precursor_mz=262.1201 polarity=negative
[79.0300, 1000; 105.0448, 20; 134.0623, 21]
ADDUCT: [M-H]-
NEUTRAL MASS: 263.1270
FORMULA: C13H17N3O3
PRECURSOR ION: C13H16N3O3-
FRAGMENTS: 79.0300 C4H3N2-
GROUPS: carboxylic acid, amide, piperidine
SMILES: c1cc(C(=O)N2CCCCC2CCC(=O)O)cnn1
INSTRUMENT: Bruker timsTOF Pro 2
COLLISION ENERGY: 60 eV
CCS: 161.3
